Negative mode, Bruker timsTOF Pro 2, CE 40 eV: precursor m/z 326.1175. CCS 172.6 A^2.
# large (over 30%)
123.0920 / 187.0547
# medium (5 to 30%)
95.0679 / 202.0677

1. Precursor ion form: [M-H]-
2. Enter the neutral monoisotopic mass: 327.1253
3. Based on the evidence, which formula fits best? C14H21N3O4S
4. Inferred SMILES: CCn1nc(C)c(S(=O)(=O)NC(COC)c2ccco2)c1C
